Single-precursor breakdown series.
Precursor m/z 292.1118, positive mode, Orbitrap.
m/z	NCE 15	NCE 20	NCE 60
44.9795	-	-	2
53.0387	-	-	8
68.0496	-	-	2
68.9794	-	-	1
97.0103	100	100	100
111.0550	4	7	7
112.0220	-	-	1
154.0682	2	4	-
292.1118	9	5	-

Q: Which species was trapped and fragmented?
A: [M+H]+
Q: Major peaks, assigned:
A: 97.0103 C5H5S+
Q: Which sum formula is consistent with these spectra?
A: C14H17N3O2S
Q: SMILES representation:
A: COc1nccc(C(=O)N(Cc2cccs2)C(C)C)n1
